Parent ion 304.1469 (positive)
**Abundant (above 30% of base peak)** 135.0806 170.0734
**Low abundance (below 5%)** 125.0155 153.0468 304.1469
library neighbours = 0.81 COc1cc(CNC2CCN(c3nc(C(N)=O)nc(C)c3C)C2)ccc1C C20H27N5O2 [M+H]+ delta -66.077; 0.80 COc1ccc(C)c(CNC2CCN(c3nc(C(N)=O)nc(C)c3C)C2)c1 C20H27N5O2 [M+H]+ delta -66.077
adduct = [M+H]+
candidate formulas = C13H19F2N3O3 (+0.6 ppm), C10H24Cl2FN5 (+1.1 ppm), C18H22ClNO (+2.1 ppm); 15 CHNOPSFCl formulas within 5 ppm
formula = C18H22ClNO
fragments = 170.0734 C9H13ClN+; 135.0806 C9H11O+; 125.0155 C7H6Cl+
rdbe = 8
groups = methoxy, secondary amine, benzene ring, aryl chloride
smiles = c1(OC)cccc(C(C)NCCCc2ccccc2Cl)c1
name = Tecalcet
instrument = Orbitrap ID-X
collision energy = NCE 20
